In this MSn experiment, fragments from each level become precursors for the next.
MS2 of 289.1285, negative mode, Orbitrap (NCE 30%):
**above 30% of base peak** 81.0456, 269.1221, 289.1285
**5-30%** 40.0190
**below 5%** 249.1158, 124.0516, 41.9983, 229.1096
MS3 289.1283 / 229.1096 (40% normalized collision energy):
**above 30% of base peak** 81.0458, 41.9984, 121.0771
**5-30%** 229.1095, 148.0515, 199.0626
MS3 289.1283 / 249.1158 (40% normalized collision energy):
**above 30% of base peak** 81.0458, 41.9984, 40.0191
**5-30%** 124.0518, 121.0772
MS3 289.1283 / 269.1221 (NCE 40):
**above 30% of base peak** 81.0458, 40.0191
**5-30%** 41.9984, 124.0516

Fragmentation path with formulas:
C12H16F3N4O-, minus F3H3 gives C12H13N4O-
C12H16F3N4O-, minus F2H2 gives C12H14FN4O-
C12H16F3N4O-, minus FH gives C12H15F2N4O-
ADDUCT: [M-H]-
FORMULA: C12H17F3N4O
SMILES: Cc1cc(C(=O)NCC2CCN(CC(F)(F)F)C2)n[nH]1
NAME: 3-methyl-N-{[1-(2,2,2-trifluoroethyl)pyrrolidin-3-yl]methyl}-1H-pyrazole-5-carboxamide
